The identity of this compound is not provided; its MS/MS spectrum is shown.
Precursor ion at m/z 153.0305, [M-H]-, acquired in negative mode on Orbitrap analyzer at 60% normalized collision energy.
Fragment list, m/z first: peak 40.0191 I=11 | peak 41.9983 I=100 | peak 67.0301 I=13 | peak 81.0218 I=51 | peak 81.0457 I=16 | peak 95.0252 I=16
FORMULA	C6H6N2O3
GROUPS	carboxylic acid, pyrimidine
SMILES	O=C(O)Cn1cnccc1=O
